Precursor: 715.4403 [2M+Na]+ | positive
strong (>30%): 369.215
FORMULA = C20H30N2O3
INSTRUMENT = Bruker timsTOF Pro 2
COLLISION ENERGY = 60 eV
CCS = 260.5
